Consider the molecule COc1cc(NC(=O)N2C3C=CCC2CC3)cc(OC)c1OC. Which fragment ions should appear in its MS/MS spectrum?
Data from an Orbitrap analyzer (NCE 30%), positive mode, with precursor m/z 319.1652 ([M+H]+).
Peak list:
91.0538 5 C7H7+
93.0695 80 C7H9+
110.0960 100 C7H12N+
210.0761 7 C10H12NO4+
227.1028 4 C10H15N2O4+
319.1657 4 C17H23N2O4+
